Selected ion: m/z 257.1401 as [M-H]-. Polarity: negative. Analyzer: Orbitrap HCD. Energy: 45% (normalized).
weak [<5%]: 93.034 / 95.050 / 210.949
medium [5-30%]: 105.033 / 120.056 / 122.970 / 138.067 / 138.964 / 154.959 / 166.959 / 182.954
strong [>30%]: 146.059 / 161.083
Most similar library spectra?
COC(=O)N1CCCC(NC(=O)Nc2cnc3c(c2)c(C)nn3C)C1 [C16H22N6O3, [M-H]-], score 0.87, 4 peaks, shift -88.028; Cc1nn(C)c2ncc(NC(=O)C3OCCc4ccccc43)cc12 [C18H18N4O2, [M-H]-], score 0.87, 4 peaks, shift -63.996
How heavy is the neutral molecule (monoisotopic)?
258.1481
Formula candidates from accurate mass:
C14H26S2 (-0.8 ppm), C9H18F4N4 (+2.4 ppm), C14H18N4O (-2.7 ppm), C7H15FN10 (+3.3 ppm), C6H20ClFN8 (-3.8 ppm); 6 CHNOPSFCl formulas within 5 ppm
Assigned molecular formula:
C14H18N4O
Identify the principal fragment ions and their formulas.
161.083 C8H9N4-; 146.059 C7H6N4-; 95.050 C6H7O-
Structural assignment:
c1nc2c(cc1NC(=O)C1CC1(C)C)c(C)nn2C
